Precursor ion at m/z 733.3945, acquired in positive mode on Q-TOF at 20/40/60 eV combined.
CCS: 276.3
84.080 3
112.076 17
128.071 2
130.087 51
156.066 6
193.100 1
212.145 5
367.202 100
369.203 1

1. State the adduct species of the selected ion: [2M+H]+
2. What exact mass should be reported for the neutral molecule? 366.1943
3. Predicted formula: C22H26N2O3
4. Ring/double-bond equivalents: 11
5. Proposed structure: O=C(O)C1CCN(C(=O)NCCC(c2ccccc2)c2ccccc2)CC1
